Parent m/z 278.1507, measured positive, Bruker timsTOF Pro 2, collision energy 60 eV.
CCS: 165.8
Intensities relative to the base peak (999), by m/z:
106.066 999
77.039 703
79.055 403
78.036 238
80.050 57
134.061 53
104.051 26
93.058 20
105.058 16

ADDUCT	[M+H]+
FORMULA	C14H19N3O3
SMILES	CCc1cncc(C(=O)N2CC(OC)CC2C(N)=O)c1
